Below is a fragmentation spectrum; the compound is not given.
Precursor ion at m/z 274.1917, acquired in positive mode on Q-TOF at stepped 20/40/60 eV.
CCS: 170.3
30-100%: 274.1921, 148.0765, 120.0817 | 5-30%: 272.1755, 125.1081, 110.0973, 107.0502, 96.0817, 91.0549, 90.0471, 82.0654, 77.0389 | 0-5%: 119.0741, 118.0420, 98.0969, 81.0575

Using [M+H]+, the arithmetic 274.1917 - 1.0073 gives 273.1844 Da for M.
Within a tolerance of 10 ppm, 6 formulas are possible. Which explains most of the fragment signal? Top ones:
C16H23N3O +1.1 ppm, 96%
C13H24FN3O2 -3.0 ppm, 25%
C9H20FN9 +6.8 ppm, 80%
m/z 148.0765 fits C16H23N3O (as C9H10NO+) and rules out C9H20FN9.
We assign C16H23N3O, which fits the MS/MS peaks best (+1.1 ppm; RDBE = 7).
Assigned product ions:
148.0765 C9H10NO+, loss of C7H14N2
125.1081 C7H13N2+, loss of C9H11NO
120.0817 C8H10N+, loss of C8H14N2O
110.0973 C7H12N+, loss of C9H12N2O
96.0817 C6H10N+, loss of C10H14N2O
91.0549 C7H7+, loss of C9H17N3O; benzyl/tropylium
90.0471 C7H6+, loss of C9H18N3O
82.0654 C5H8N+, loss of C11H16N2O
77.0389 C6H5+, loss of C10H19N3O; phenyl
Substructure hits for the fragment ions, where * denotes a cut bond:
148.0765 *Cc1ccc(C(=O)NC)cc1
125.1081 *N1CC2CCN(C)C2C1
110.0973 *CC1CCN(C)C1C*
91.0549 *Cc1ccc(*)cc1
Answer: rac-4-{[(3aR,6aR)-1-methyl-octahydropyrrolo[3,4-b]pyrrol-5-yl]methyl}-N-methylbenzamide; C16H23N3O; CNC(=O)c1ccc(CN2CC3CCN(C)C3C2)cc1
